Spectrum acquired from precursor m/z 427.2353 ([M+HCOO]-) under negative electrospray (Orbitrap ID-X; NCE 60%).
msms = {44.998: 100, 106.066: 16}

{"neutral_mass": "382.2369", "candidate_formulas": "C22H30N4O2 (+0.6 ppm), C19H39FO2S2 (-1.2 ppm), C19H36F2O3S (+4.6 ppm), C18H38O6S (-4.7 ppm); 22 CHNOPSFCl formulas within 5 ppm", "formula": "C22H30N4O2", "rdbe": "10", "smiles": "COc1ccc(C(CNC(=O)Nc2cccc(C)c2)N2CCN(C)CC2)cc1"}
